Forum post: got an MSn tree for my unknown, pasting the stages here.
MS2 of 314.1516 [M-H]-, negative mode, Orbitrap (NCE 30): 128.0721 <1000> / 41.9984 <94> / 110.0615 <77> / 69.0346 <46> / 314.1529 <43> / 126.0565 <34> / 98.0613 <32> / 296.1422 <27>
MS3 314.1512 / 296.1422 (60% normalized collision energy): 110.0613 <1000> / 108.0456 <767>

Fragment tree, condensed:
C17H20N3O3-, minus H2O gives C17H18N3O2-
Formula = C17H21N3O3
Smiles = COc1ccc2ccc(NCC3(C(N)=O)CCOCC3)nc2c1
